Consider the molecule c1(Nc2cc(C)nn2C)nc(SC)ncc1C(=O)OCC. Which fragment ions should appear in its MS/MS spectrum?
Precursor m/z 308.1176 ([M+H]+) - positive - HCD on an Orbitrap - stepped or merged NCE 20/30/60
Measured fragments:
30-100%: 262.0758
5-30%: 53.0018, 137.0818, 138.0657, 180.1024, 214.0723, 232.0829, 308.1184
0-5%: 108.0200, 181.1099
